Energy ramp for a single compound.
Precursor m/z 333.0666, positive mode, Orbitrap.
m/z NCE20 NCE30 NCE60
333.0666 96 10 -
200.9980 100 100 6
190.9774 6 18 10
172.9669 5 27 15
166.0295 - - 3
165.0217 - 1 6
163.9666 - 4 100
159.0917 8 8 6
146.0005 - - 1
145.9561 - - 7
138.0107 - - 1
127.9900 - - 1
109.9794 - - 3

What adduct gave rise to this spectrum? [M+H]+. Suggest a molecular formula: C16H14Cl2N4. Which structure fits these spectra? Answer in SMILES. Cc1nc2ccccc2n1C1CN(c2ncc(Cl)cc2Cl)C1.
